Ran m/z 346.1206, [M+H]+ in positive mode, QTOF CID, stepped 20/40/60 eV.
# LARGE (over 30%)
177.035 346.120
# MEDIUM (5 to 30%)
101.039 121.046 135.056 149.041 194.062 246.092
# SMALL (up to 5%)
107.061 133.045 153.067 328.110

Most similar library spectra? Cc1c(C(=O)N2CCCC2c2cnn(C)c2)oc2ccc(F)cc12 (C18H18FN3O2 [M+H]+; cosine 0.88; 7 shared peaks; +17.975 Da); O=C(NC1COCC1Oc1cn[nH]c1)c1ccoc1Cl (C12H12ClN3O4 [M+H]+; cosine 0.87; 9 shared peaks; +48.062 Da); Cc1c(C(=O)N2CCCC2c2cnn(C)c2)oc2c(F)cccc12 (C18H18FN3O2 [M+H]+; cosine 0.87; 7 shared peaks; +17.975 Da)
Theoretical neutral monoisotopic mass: 345.1125
Formula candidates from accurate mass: C11H20N7O2PS (-1.0 ppm), C17H16FN3O4 (+2.4 ppm), C12H14F3N7O2 (-8.1 ppm), C15H24ClN3S2 (+9.6 ppm); 75 CHNOPSFCl formulas within 10 ppm
Best-fit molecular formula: C17H16FN3O4
Major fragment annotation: 246.092 C14H13FNO2+, 194.062 C10H9FNO2+, 177.035 C10H6FO2+, 149.041 C9H6FO+, 121.046 C8H6F+
In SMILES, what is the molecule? Cc1c(C(=O)NC2COCC2Oc2cn[nH]c2)oc2ccc(F)cc12
